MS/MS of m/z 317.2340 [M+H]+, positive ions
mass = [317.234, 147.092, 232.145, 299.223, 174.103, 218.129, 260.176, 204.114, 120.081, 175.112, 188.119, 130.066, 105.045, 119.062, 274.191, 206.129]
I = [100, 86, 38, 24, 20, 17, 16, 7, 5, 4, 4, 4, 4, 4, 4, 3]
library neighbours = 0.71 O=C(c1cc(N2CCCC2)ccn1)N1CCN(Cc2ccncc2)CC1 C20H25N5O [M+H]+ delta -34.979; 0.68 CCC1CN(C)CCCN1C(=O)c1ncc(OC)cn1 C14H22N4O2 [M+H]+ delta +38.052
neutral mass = 316.2263
candidate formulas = C18H28N4O (+1.3 ppm), C17H33ClN2O (-4.5 ppm), C17H32O5 (+5.5 ppm); 11 CHNOPSFCl formulas within 10 ppm
formula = C18H28N4O
fragments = 299.223 C18H27N4+, 232.145 C13H18N3O+, 218.129 C12H16N3O+, 174.103 C10H12N3+, 147.092 C9H11N2+
name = 4-methyl-2-(propan-2-yl)-1-[4-(pyrrolidin-1-yl)pyridine-2-carbonyl]piperazine
smiles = CC(C)C1CN(C)CCN1C(=O)c1cc(N2CCCC2)ccn1
instrument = Bruker timsTOF Pro 2
collision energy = stepped 20/40/60 eV
ccs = 181.3
